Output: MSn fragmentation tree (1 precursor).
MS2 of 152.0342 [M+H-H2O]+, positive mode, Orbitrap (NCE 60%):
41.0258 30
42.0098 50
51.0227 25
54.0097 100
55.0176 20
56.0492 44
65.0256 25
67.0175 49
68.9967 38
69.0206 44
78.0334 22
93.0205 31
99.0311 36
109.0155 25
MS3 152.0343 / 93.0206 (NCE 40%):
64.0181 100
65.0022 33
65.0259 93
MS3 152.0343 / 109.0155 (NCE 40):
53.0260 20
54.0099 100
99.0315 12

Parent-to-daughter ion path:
C7H6NO3+, minus C2H3O2 gives C5H3NO+
C7H6NO3+, minus C2H3O gives C5H3NO2+
1. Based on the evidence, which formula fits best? C7H7NO4
2. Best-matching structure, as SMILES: OC(=O)c1c(OC)cc[nH]c1=O
